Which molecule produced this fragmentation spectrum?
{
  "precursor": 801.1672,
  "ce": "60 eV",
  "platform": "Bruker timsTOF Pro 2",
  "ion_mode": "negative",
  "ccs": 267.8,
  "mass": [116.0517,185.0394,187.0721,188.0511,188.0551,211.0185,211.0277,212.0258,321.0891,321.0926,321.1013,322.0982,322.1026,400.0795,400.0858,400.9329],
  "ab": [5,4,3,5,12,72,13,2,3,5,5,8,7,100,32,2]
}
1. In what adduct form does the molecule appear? [2M-H]-
2. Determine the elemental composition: C19H19N3O3S2
3. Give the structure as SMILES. Cc1nc(Cc2ccccc2)sc1C(=O)Nc1cccc(NS(C)(=O)=O)c1
